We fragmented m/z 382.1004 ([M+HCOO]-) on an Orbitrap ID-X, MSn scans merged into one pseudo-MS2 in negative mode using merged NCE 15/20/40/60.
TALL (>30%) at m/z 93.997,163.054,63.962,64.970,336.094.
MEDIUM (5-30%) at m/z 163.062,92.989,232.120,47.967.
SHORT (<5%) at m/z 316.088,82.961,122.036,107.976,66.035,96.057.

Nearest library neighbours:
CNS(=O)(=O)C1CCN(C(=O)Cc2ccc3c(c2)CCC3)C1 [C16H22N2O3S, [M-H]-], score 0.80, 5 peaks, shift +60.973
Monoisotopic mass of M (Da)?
337.1020
Molecular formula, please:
C11H17F2N5O3S
Q: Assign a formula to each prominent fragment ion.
163.054 C5H11N2O2S-, 93.997 CH4NO2S-, 63.962 O2S-
Structure, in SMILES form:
CNS(=O)(=O)C1CCN(C(=O)Nc2cnn(C)c2C(F)F)C1
